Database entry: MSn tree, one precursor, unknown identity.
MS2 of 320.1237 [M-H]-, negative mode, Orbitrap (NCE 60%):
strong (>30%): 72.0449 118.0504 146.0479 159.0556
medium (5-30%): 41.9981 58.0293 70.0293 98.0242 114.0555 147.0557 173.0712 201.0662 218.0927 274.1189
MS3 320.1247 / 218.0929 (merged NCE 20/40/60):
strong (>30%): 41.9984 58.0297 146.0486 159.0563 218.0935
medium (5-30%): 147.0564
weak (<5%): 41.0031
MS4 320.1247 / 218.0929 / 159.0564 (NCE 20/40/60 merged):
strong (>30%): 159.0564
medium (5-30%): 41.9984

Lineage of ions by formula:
C15H18N3O5-, minus C4H6O3 gives C11H12N3O2-, minus C2H5NO gives C9H7N2O-
Q: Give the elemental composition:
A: C15H19N3O5
Q: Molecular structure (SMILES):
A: CC(O)(CNC(=O)CCCc1ccc2[nH]c(=O)[nH]c2c1)C(=O)O
